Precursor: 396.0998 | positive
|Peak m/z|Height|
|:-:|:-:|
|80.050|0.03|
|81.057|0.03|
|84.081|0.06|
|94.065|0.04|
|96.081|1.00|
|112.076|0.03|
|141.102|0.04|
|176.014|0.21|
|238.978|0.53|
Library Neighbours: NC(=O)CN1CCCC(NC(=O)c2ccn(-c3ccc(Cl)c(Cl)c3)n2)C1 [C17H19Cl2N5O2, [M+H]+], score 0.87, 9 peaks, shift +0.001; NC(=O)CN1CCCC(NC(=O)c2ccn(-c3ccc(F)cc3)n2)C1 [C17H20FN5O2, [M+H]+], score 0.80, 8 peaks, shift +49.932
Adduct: [M+H]+
Neutral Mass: 395.0916
Candidate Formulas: C13H19F6N3S2 (+0.2 ppm), C17H19Cl2N5O2 (+2.4 ppm), C18H16F3N3O2S (+2.5 ppm); 177 CHNOPSFCl formulas within 10 ppm
Formula: C17H19Cl2N5O2
Fragments: 238.978 C10H5Cl2N2O+, 141.102 C7H13N2O+, 96.081 C6H10N+, 94.065 C6H8N+, 84.081 C5H10N+
Rdbe: 10
Groups: amide; tertiary amine; benzene ring; piperidine; pyrazole; aryl chloride
Smiles: NC(=O)CN1CCCC(NC(=O)c2ccn(-c3ccc(Cl)cc3Cl)n2)C1
Instrument: Bruker timsTOF Pro 2
Collision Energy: 60 eV
Ccs: 200.1
